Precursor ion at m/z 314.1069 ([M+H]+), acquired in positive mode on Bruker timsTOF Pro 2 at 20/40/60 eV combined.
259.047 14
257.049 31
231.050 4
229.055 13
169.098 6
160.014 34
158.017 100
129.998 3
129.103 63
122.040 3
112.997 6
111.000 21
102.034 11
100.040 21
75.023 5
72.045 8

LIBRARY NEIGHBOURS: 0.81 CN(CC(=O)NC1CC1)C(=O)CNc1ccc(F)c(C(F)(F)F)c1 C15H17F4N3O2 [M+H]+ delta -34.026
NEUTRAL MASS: 313.0993
FORMULA: C14H17ClFN3O2
PRECURSOR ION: C14H18ClFN3O2+
FRAGMENTS: 257.049 C11H11ClFN2O2+, 229.055 C10H11ClFN2O+, 169.098 C8H13N2O2+, 158.017 C7H6ClFN+, 129.103 C6H13N2O+, 100.040 C4H6NO2+, 75.023 C6H3+, 72.045 C3H6NO+
SMILES: c1cc(Cl)cc(F)c1NCC(=O)N(C)CC(=O)NC1CC1
